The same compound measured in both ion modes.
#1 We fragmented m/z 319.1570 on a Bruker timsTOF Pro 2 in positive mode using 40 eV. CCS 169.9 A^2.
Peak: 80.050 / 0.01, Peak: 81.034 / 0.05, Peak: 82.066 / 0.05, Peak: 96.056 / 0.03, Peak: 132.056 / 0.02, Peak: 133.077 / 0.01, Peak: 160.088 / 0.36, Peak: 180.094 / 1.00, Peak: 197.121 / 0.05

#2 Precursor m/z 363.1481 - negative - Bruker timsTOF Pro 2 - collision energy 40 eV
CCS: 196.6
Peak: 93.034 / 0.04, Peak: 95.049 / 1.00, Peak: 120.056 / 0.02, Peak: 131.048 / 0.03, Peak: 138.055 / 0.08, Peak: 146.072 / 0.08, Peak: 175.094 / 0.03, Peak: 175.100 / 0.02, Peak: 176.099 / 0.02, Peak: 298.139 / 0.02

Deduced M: 318.1497 from 319.1570 as [M+H]+; 318.1499 from 363.1481 as [M+HCOO]-.
1. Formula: C16H19FN4O2
2. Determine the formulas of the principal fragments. from the [M+H]+ precursor, 197.121 C9H14FN4+, 180.094 C9H11FN3+, 82.066 C5H8N+
3. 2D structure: O=C(CCc1ccco1)NCC1CC(F)CN1c1cccnn1
